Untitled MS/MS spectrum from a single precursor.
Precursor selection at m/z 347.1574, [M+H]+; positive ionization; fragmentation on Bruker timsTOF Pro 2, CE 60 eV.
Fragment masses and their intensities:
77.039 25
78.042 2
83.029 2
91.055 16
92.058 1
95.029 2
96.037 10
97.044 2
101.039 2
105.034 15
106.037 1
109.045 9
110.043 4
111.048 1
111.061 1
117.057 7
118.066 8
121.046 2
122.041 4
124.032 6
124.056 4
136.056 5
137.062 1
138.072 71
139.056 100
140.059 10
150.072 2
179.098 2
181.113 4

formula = C19H20F2N2O2
smiles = COc1ccc(CC(=O)N2CCN(c3ccccc3F)CC2)cc1F
